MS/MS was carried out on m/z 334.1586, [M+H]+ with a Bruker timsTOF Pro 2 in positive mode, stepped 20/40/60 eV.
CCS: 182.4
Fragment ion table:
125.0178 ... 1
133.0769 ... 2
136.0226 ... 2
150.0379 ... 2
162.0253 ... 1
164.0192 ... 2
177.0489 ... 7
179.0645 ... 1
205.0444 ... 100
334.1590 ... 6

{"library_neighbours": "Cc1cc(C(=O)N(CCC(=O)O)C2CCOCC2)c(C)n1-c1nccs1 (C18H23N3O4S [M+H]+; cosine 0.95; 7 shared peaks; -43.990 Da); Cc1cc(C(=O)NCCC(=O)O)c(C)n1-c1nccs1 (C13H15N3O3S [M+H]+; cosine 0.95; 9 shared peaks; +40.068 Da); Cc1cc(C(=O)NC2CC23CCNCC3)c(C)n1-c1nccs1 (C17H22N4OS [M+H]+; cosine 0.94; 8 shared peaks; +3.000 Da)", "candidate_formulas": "C17H23N3O2S (+0.7 ppm), C19H24ClNO2 (+5.3 ppm), C10H23F3N5O2P (-8.5 ppm); 46 CHNOPSFCl formulas within 10 ppm", "formula": "C17H23N3O2S", "fragments": "205.0444 C10H9N2OS+; 177.0489 C9H9N2S+", "smiles": "Cc1cc(C(=O)NC2CCCC2(C)CO)c(C)n1-c1nccs1"}
